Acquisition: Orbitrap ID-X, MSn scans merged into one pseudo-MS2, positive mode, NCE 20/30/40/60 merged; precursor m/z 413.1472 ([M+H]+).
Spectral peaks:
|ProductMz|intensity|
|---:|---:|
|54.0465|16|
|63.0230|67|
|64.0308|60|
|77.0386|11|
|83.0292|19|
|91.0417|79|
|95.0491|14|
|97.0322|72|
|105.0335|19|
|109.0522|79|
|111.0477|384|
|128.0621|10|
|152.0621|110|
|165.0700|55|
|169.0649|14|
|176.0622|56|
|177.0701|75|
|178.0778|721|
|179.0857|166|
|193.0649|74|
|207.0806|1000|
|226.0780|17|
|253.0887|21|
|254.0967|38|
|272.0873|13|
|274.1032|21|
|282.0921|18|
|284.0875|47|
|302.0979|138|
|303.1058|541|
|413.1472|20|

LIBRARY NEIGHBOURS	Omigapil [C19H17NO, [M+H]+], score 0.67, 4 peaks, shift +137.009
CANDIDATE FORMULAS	C18H17FN8O3 (-2.0 ppm), C26H18F2N2O (+2.9 ppm), C19H21N6O3P (-3.3 ppm); 93 CHNOPSFCl formulas within 5 ppm
FORMULA	C26H18F2N2O
FRAGMENTS	303.1058 C20H14FNO+, 207.0806 C15H11O+, 178.0778 C14H10+
CLASS	Benzenoids > Anthracenes
SMILES	c1(F)cc(CC2(Cc3ccnc(F)c3)c3ccccc3C(=O)c3ccccc32)ccn1
